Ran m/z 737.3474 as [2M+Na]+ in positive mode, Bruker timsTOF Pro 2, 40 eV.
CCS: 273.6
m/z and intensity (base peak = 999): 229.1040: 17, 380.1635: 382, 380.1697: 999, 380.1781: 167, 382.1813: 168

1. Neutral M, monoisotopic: 357.1801
2. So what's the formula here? C18H23N5O3
